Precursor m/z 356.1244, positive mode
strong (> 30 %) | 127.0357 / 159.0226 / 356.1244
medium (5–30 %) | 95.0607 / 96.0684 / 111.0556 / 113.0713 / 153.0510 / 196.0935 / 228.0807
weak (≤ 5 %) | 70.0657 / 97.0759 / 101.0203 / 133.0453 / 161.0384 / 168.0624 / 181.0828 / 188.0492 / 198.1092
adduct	[M+H]+
formula	C16H19F2N3O2S
rdbe	8
smiles	Cc1c(S(=O)(=O)N2CCCC2Cc2cc(F)ccc2F)cnn1C
instrument	Bruker timsTOF Pro 2
collision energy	20/40/60 eV combined
ccs	170.8
